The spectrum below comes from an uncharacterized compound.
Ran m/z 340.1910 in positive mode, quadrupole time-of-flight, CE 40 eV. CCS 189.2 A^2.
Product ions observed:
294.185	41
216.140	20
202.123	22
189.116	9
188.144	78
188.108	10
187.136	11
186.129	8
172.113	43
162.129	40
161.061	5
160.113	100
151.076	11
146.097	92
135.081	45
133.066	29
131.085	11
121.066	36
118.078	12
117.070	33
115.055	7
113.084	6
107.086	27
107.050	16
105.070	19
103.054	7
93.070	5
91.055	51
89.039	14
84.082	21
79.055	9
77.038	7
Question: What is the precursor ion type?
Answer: [M+H]+
Question: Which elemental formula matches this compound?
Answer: C21H25NO3
Question: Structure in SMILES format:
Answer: CC(Oc1cccc(CO)c1)C(=O)N1CCC(c2ccccc2)CC1
